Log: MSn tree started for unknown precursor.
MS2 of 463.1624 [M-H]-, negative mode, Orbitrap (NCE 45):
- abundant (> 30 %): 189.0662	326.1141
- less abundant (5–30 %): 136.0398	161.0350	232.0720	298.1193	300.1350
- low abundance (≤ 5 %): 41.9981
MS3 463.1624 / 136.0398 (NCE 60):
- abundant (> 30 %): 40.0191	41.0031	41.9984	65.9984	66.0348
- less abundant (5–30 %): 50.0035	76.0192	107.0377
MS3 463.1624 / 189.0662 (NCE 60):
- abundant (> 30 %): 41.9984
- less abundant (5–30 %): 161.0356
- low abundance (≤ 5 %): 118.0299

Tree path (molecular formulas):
C24H23N4O6-, minus C17H17N3O4 gives C7H6NO2-
C24H23N4O6-, minus C14H14N2O4 gives C10H9N2O2-
Q: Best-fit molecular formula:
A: C24H24N4O6
Q: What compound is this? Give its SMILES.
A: CCn1c(=O)[nH]c2cc(C(=O)N3CCC(C(=O)Nc4ccc5c(c4)OCO5)CC3)ccc2c1=O
